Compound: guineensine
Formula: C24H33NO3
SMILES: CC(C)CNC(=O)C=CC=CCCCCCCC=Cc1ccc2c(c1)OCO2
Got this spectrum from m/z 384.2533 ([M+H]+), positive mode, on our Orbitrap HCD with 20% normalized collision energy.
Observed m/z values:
#ProductMz	Height %
86.096	21
135.044	31
161.060	5
175.075	4
187.075	5
283.170	23
311.164	8
384.254	100
